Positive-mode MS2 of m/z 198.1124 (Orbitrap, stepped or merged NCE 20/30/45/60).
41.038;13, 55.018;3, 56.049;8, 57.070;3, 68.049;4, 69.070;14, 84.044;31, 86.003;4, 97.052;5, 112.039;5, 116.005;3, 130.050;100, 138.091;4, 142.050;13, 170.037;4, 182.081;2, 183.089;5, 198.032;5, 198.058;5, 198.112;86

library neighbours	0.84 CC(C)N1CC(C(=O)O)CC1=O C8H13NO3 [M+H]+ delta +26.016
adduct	[M+H]+
candidate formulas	C10H15NO3 (-0.4 ppm), C8H17F2NS (+0.7 ppm), C5H16ClN5O (+4.0 ppm)
formula	C10H15NO3
precursor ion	C10H16NO3+
fragments	183.089 C9H13NO3+, 142.050 C6H8NO3+, 130.050 C5H8NO3+, 112.039 C5H6NO2+, 84.044 C4H6NO+, 69.070 C5H9+, 56.049 C3H6N+, 41.038 C3H5+
smiles	O=C(O)C1CC(=O)N(C2CCCC2)C1
